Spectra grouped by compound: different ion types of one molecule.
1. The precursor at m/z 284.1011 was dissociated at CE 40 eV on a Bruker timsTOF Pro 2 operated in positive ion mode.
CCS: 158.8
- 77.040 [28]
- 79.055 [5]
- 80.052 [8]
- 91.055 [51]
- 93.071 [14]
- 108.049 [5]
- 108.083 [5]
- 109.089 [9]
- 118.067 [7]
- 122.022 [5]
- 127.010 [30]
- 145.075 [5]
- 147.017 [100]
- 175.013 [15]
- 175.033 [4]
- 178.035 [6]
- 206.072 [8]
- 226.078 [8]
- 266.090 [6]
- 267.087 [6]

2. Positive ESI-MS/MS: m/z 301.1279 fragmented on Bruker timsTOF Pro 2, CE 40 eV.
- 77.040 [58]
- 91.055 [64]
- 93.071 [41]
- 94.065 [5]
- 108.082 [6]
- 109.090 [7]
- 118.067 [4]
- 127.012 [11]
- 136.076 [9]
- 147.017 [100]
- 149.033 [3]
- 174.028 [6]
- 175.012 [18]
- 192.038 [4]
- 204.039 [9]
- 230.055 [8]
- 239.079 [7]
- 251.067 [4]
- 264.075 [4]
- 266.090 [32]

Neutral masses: 300.1204 from 284.1011 as [M+H-NH3]+, 300.1206 from 301.1279 as [M+H]+.
{"formula": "C13H15F3N4O", "fragments": "from the [M+H-NH3]+ precursor, 175.013 C6H2F3N2O+; 147.017 C5H2F3N2+; 127.010 C5HF2N2+; 109.089 C7H11N+; 91.055 C7H7+", "smiles": "NC1CC(NC(=O)c2cc(C(F)(F)F)ncn2)C12CCC2"}
